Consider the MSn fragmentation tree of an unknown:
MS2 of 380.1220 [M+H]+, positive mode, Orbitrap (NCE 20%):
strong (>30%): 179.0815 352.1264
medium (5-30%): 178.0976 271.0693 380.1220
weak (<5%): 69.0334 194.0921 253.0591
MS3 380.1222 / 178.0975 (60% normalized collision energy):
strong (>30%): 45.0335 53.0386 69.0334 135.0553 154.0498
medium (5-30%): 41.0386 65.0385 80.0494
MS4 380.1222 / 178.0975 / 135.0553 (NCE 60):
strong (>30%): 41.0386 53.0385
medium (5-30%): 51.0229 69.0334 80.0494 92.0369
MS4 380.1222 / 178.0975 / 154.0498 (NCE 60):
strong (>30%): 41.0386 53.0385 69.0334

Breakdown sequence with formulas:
C18H17F3N3O3+, minus C9H5F3O2 gives C9H12N3O+, minus C2H5N gives C7H7N2O+
Question: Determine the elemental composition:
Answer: C18H16F3N3O3
Question: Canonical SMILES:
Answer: O=C1NCCN(C(=O)c2cc(C3CC3)on2)C1c1ccc(C(F)(F)F)cc1
